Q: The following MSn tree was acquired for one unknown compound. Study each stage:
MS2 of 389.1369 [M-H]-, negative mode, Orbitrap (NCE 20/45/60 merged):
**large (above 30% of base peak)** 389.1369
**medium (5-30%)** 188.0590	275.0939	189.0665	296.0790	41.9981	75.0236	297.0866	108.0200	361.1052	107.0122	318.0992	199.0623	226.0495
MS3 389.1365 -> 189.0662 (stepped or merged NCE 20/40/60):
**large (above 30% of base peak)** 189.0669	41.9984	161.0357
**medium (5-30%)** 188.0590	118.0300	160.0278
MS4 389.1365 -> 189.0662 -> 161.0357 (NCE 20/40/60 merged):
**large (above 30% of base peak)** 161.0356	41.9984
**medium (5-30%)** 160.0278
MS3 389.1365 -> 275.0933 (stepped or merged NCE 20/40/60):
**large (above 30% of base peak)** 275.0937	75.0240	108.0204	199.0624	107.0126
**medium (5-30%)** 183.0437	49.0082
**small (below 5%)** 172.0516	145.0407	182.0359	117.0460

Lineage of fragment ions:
C20H17N6O3- -(C10H8N4O)-> C10H9N2O2- -(C2H4)-> C8H5N2O2-
Identify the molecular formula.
C20H18N6O3
Write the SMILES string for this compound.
CCn1c(=O)[nH]c2cc(C(=O)Nc3cnn(Cc4cccnc4)c3)ccc2c1=O
